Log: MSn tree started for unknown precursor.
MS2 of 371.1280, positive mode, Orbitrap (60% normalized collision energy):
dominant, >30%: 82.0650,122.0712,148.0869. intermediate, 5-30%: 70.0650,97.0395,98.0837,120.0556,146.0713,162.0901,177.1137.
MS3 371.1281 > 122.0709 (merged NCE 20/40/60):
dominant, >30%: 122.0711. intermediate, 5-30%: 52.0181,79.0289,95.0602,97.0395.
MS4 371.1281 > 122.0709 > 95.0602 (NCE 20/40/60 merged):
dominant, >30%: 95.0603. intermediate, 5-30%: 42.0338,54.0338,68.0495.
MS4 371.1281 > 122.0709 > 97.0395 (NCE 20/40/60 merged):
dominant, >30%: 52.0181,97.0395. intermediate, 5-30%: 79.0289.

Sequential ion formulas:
C17H19N6O2S+ -(C11H11N3O2S)-> C6H8N3+ -(CHN)-> C5H7N2+
Question: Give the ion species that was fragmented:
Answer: [M+H]+
Question: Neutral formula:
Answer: C17H18N6O2S
Question: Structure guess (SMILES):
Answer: c1(-c2csc(NC(=O)CN3CCN(c4cnccn4)CC3)n2)ccco1
